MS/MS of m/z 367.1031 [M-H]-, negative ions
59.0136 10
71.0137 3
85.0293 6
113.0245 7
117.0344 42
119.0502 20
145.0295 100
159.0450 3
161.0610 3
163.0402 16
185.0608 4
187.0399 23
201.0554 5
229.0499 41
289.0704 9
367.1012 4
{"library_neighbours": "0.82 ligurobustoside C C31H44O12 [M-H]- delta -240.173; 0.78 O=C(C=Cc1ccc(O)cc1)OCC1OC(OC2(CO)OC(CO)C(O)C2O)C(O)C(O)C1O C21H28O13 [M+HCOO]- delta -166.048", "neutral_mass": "368.1107", "formula": "C17H20O9", "fragments": "289.0704 C15H13O6-, 229.0499 C13H9O4-, 187.0399 C11H7O3-, 163.0402 C9H7O3-, 145.0295 C9H5O2-, 119.0502 C8H7O-, 117.0344 C8H5O-, 59.0136 C2H3O2-", "neutral_losses": "C6H12O6 (a hexose) to 187.0399", "diagnostic_ions": "163.0402 = coumarate, 113.0245 = hexuronic-acid or hexose ring fragment, 59.0136 = acetate or sugar cross-ring ion", "class": "Phenylpropanoids and polyketides > Cinnamic acids and derivatives > Hydroxycinnamic acids and derivatives", "groups": "ester, phenol, alcohol, benzene ring", "smiles": "CC(=O)OC1C(O)C(CO)OC(O)C1OC(=O)C=Cc1ccc(O)cc1", "instrument": "Orbitrap ID-X", "collision_energy": "NCE 20/30/60 merged"}
